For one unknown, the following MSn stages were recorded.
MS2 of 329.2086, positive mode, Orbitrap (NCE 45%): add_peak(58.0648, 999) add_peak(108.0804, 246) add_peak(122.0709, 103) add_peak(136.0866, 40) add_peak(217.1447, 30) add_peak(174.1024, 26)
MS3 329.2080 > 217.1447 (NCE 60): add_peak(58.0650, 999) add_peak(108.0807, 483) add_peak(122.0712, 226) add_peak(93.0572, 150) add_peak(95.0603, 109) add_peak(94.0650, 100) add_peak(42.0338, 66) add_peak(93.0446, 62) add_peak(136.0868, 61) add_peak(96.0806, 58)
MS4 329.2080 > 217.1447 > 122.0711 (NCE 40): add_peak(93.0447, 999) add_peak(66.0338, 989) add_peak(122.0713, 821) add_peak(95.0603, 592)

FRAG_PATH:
C17H25N6O+ -(C5H8N2O)-> C12H17N4+ -(C6H9N)-> C6H8N3+
What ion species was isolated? [M+H]+
State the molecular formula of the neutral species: C17H24N6O
2D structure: Cc1ccc(N2CC3CN(Cc4nc(C(C)C)no4)CC3C2)nn1
